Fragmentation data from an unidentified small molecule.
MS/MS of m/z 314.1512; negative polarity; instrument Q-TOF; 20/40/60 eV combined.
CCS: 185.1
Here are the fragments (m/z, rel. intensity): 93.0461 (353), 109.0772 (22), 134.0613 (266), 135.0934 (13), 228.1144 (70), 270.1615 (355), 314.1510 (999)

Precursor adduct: [M-H]-
Molecular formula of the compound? C17H21N3O3
Identify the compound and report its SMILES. Cc1cc(C(=O)O)cc(C(=O)NC(C)c2cnn(C(C)C)c2)c1
